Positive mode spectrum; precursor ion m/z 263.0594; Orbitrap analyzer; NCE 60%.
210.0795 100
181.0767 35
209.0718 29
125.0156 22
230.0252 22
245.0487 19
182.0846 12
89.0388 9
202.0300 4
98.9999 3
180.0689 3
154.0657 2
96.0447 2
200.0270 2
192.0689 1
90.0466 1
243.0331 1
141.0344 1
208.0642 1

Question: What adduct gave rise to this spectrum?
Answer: [M+H]+
Question: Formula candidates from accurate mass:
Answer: C12H16Cl2O2 (-2.3 ppm), C8H8F2N4O4 (+2.9 ppm), C13H11ClN2O2 (+4.6 ppm); 21 CHNOPSFCl formulas within 5 ppm
Question: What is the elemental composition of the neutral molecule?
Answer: C13H11ClN2O2
Question: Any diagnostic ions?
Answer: 125.0156 = chlorobenzyl
Question: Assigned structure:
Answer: Cc1c(Cl)cccc1Nc1ncccc1C(=O)O
Question: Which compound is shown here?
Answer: Clonixin
